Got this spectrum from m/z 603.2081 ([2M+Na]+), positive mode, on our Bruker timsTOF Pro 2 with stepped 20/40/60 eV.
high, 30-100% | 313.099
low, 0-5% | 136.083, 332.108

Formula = C15H18N2O2S
